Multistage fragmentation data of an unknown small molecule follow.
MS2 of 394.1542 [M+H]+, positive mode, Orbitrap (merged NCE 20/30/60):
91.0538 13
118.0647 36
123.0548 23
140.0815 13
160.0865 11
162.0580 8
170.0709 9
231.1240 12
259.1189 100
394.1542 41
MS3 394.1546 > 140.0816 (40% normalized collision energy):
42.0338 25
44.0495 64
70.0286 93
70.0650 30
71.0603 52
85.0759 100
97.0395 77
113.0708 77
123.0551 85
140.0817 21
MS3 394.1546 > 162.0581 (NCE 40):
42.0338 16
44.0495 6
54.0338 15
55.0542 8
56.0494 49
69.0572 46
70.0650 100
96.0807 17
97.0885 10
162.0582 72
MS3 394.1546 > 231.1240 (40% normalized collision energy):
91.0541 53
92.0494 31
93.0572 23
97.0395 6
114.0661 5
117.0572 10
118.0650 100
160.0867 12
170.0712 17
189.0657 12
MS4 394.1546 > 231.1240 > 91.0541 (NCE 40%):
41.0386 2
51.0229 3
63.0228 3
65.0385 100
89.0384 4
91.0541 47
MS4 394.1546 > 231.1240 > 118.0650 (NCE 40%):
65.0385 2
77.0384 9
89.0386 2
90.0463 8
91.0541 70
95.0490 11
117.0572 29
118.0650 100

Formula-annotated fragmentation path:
C17H24N5O4S+ -(C11H14N2O3S)-> C6H10N3O+
C17H24N5O4S+ -(C11H12N4O2)-> C6H12NO2S+
C17H24N5O4S+ -(C5H9NO3S)-> C12H15N4O+ -(C4H7N3O)-> C8H8N+
{"formula": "C17H23N5O4S", "smiles": "CC1N=C(C(=O)NCCN2CCS(=O)(=O)CC2)NN(c2ccccc2)C1=O"}
